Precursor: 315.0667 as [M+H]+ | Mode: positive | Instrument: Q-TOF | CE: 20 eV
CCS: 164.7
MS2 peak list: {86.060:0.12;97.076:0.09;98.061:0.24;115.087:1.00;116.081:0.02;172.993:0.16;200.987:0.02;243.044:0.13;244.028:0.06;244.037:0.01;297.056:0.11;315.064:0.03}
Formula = C14H16Cl2N2O2
Groups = amide, lactam, benzene ring, aryl chloride
Smiles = c1cc(Cl)cc(Cl)c1CCC(=O)N1CCNC(=O)CC1
